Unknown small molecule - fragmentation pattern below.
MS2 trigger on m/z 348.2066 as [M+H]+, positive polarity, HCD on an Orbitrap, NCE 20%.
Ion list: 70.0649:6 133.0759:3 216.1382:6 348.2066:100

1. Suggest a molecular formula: C22H25N3O
2. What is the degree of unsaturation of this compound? 12
3. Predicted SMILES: Cc1nc2ccccc2n1C1CCN(C(=O)CCCc2ccccc2)C1
